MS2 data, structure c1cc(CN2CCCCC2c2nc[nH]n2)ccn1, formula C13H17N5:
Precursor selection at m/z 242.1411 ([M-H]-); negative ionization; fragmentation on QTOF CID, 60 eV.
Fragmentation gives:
DOMINANT (over 30%) at m/z 94.041 [C4H4N3-].
INTERMEDIATE (5 to 30%) at m/z 93.020 [C3HN4-],92.051 [C6H6N-],81.033 [C3H3N3-].
MINOR (up to 5%) at m/z 108.056 [C5H6N3-],107.050 [C5H5N3-].
